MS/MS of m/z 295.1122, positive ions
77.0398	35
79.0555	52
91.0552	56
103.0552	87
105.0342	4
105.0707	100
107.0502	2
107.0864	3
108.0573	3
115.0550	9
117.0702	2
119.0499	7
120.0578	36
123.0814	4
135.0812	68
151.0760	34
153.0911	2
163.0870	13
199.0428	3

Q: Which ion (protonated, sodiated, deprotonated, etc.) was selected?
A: [M+H]+
Q: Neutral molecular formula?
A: C14H18N2O3S
Q: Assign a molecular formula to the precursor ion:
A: C14H19N2O3S+
Q: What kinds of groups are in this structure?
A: methoxy, benzene ring, pyrazole
Q: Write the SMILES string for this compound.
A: CCc1cc(S(=O)(=O)n2nc(C)cc2C)ccc1OC
Q: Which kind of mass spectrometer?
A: Bruker timsTOF Pro 2
Q: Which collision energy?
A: 40 eV
Q: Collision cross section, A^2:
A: 166.2
